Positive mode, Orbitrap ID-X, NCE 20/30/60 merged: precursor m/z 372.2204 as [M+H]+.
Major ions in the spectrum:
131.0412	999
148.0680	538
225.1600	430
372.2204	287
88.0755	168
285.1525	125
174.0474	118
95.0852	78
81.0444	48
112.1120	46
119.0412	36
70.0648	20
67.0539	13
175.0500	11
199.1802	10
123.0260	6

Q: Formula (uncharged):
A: C17H27F2N5O2
Q: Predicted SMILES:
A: O=C(NCc1nccn1C(F)F)NCC1(N2CCOCC2)CCCCC1
Q: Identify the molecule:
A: 3-{[1-(difluoromethyl)-1H-imidazol-2-yl]methyl}-1-{[1-(morpholin-4-yl)cyclohexyl]methyl}urea
